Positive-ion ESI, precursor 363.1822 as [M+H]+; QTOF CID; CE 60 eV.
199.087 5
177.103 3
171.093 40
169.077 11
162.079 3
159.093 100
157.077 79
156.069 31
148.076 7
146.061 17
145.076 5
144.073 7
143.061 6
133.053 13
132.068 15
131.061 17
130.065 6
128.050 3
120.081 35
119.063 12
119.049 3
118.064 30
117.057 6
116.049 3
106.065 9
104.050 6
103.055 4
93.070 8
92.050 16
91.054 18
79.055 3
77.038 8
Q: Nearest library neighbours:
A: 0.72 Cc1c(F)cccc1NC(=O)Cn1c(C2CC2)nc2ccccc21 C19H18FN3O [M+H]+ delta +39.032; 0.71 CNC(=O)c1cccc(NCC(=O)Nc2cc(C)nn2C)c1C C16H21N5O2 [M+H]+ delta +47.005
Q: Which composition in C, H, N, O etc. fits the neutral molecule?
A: C21H22N4O2
Q: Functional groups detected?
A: amide; benzene ring; imidazole
Q: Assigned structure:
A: c1(NC(=O)Cn2c(C3CC3)nc3ccccc32)cccc(C(=O)NC)c1C
